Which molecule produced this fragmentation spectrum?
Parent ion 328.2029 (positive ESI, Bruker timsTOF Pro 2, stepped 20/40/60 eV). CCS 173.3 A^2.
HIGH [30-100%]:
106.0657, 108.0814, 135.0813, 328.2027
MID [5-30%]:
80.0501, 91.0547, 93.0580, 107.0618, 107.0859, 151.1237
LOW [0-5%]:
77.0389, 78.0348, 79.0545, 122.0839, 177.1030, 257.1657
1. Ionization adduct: [M+H]+
2. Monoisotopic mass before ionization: 327.1947
3. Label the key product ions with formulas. 135.0813 C9H11O+; 108.0814 C7H10N+; 106.0657 C7H8N+
4. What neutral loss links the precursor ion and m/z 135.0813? C10H15N3O
5. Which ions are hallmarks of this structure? 91.0547 = benzyl/tropylium, 77.0389 = phenyl
6. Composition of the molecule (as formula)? C19H25N3O2
7. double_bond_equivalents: 9
8. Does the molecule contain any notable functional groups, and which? urea; benzene ring; pyridine
9. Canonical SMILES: CCOc1ccccc1CNC(=O)N(CC)C(C)c1cccnc1
10. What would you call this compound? 3-[(2-ethoxyphenyl)methyl]-1-ethyl-1-[1-(pyridin-3-yl)ethyl]urea
